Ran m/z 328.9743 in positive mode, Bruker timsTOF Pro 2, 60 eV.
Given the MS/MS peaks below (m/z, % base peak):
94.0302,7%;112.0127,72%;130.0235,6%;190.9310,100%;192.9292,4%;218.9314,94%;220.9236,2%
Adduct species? [M+H]+. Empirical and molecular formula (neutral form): C12H7BrF2N2O2. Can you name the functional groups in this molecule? amide, phenol, benzene ring, pyridine, aryl fluoride, aryl bromide. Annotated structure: Oc1cccnc1NC(=O)c1cc(F)c(F)cc1Br.
